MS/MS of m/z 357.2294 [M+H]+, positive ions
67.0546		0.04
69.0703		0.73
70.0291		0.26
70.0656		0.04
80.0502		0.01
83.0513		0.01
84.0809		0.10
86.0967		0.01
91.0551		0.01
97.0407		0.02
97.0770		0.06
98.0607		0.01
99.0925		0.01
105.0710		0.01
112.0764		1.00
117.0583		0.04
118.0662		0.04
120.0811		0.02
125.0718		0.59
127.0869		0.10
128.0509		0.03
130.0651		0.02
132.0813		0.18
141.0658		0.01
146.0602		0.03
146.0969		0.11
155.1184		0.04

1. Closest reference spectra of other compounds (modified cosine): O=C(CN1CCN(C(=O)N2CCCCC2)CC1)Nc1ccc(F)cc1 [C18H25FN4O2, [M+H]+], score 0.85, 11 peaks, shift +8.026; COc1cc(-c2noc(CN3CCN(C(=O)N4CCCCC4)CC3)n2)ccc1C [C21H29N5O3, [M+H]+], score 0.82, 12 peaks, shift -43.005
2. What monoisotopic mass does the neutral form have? 356.2212
3. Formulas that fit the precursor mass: C14H34Cl2N6 (-0.2 ppm), C20H28N4O2 (+2.5 ppm), C15H34FN2O4P (-5.3 ppm), C15H26F2N8 (-7.7 ppm), C17H29F5N2 (-8.3 ppm); 33 CHNOPSFCl formulas within 10 ppm
4. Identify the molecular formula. C20H28N4O2
5. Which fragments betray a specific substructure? 84.0809 = tetrahydropyridinium (piperidine type)
6. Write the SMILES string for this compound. O=C(N1CCCCC1)N1CCN(CC(=O)N2CCc3ccccc32)CC1
7. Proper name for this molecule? 1-(2,3-dihydro-1H-indol-1-yl)-2-[4-(piperidine-1-carbonyl)piperazin-1-yl]ethan-1-one
8. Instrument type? Bruker timsTOF Pro 2
9. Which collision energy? 60 eV
10. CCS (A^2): 196.5
